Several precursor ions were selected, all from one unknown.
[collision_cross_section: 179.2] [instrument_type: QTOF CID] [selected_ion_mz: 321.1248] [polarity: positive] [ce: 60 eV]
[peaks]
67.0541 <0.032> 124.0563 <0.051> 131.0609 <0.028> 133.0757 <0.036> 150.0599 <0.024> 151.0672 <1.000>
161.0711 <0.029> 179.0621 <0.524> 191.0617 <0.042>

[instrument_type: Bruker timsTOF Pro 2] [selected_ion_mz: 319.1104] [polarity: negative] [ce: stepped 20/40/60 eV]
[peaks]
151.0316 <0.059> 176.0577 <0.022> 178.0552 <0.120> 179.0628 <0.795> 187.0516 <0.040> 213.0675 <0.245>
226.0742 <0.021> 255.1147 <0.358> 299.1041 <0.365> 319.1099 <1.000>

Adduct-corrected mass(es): 320.1175 from 321.1248 as [M+H]+, 320.1177 from 319.1104 as [M-H]-.
Question: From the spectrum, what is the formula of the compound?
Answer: C16H17FN2O4
Question: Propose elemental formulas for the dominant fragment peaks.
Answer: from the [M+H]+ precursor, 191.0617 C10H8FN2O+; 179.0621 C9H8FN2O+; 151.0672 C8H8FN2+; 133.0757 C8H9N2+; 124.0563 C7H7FN+
Question: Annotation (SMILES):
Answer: O=C1CCc2cc(NC(=O)C3CCC(C(=O)O)C3)c(F)cc2N1
